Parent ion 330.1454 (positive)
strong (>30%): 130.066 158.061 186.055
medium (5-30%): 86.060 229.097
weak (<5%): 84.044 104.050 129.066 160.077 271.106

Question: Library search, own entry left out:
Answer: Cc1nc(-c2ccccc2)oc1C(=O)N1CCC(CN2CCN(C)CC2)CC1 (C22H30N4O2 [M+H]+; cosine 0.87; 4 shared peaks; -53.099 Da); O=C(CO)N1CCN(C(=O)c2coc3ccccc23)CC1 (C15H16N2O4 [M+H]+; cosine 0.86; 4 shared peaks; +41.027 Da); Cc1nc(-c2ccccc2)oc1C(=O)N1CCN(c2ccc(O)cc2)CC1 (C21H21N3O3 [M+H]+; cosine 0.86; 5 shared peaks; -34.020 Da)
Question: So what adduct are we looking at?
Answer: [M+H]+
Question: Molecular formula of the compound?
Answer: C17H19N3O4
Question: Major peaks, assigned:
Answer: 229.097 C13H13N2O2+; 186.055 C11H8NO2+; 158.061 C10H8NO+; 130.066 C9H8N+; 86.060 C4H8NO+
Question: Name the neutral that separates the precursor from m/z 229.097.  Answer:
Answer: C4H7NO2
Question: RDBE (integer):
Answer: 10
Question: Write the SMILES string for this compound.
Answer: Cc1nc(-c2ccccc2)oc1C(=O)N1CCOCC1CC(N)=O
Question: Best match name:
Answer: 2-[4-(4-methyl-2-phenyl-1,3-oxazole-5-carbonyl)morpholin-3-yl]acetamide
Question: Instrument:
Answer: Bruker timsTOF Pro 2
Question: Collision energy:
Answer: 40 eV
Question: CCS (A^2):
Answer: 176.4
